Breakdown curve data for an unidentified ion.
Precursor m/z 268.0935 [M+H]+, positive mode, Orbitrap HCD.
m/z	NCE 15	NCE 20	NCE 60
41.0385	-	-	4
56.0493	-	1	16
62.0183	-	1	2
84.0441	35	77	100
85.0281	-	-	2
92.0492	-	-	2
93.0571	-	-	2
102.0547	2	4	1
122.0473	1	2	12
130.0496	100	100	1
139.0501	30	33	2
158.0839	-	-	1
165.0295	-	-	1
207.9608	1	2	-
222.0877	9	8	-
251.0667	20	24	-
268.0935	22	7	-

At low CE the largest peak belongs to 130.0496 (C5H8NO3+); by high CE, 84.0441 (C4H6NO+) is largest.
FORMULA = C11H13N3O5
SMILES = NC(CCC(=O)Nc1ccc([N+](=O)[O-])cc1)C(=O)O
